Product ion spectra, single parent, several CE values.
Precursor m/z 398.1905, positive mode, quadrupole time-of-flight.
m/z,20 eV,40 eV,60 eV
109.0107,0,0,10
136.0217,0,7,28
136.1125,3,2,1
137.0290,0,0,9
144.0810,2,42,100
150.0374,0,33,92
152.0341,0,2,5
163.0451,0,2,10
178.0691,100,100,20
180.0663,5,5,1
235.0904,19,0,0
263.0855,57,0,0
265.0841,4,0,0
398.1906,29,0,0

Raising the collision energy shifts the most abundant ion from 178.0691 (C10H12NS+) to 144.0810 (C10H10N+).
Q: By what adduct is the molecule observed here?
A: [M+H]+
Q: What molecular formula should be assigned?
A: C22H27N3O2S
Q: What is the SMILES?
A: Cc1cc(C)c(NC(=O)CNC(=O)CN2CCCSc3ccccc32)c(C)c1
